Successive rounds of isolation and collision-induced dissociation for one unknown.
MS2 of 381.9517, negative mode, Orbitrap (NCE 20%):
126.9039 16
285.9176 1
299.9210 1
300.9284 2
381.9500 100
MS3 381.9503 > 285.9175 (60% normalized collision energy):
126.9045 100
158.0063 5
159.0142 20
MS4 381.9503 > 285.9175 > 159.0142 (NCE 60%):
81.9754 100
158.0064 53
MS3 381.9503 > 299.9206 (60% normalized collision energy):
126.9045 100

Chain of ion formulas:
C13H9IN3OS- -(C4H4N2O)-> C9H5INS- -(I)-> C9H5NS-
C13H9IN3OS- -(C4H4NO)-> C9H5IN2S-
{"adduct": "[M-H]-", "formula": "C13H10IN3OS", "smiles": "CC1=NN(c2nc(-c3ccc(I)cc3)cs2)C(=O)C1", "name": "2-[4-(4-Iodo-phenyl)-thiazol-2-yl]-5-methyl-2,4-dihydro-pyrazol-3-one"}
